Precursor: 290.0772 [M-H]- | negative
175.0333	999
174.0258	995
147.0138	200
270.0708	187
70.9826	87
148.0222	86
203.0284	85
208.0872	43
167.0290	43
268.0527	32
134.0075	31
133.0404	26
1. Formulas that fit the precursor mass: C14H14FN3OS (+1.1 ppm), C12H19FNO2PS (-4.6 ppm), C17H13N3S (+5.0 ppm), C9H17N5O2S2 (+7.2 ppm); 40 CHNOPSFCl formulas within 10 ppm
2. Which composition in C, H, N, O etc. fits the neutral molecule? C14H14FN3OS
3. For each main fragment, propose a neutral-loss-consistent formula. 270.0708 C14H12N3OS-, 203.0284 C10H7N2OS-, 175.0333 C9H7N2S-, 174.0258 C9H6N2S-, 167.0290 C7H7N2OS-
4. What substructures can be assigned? amide, secondary amine, benzene ring, pyrrolidine, thiazole
5. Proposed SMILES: c1(-c2ccccc2)ncc(NC(=O)C2CC(F)CN2)s1
6. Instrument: Bruker timsTOF Pro 2
7. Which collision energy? 40 eV
8. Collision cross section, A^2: 178.3
